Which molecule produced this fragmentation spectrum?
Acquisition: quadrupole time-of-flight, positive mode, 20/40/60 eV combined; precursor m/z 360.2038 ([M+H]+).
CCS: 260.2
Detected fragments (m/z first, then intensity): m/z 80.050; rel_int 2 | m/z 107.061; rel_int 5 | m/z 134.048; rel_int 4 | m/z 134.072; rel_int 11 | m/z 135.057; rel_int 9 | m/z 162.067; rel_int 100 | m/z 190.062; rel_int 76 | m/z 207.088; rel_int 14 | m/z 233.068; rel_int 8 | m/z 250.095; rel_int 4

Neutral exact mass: 359.1957. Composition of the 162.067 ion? C8H8N3O+. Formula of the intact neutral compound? C18H25N5O3. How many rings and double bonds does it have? 9. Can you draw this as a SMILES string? Cc1nn(CC(=O)NC(=O)NC2CCCC(C)C2C)c(=O)c(C#N)c1C. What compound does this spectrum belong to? 1-[2-(5-cyano-3,4-dimethyl-6-oxo-1,6-dihydropyridazin-1-yl)acetyl]-3-(2,3-dimethylcyclohexyl)urea.
